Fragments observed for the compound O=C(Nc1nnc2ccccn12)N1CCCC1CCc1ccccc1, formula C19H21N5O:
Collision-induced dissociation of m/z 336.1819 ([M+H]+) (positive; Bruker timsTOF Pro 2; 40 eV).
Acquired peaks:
large: 161.046 [C7H5N4O+]. medium: 70.065 [C4H8N+]	91.055 [C7H7+]	98.060 [C5H8NO+]	117.070 [C9H9+]	176.144 [C12H18N+]	184.113 [C13H14N+]	202.123 [C13H16NO+].
